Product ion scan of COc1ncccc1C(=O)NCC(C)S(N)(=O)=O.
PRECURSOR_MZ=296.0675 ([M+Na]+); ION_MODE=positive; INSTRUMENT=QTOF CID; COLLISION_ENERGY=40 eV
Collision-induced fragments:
strong (>30%): 136.040
medium (5-30%): 78.036 149.027
weak (<5%): 79.040 80.051 108.046 108.055 194.102 208.036 249.991 265.029 265.043
Collision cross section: 164.9
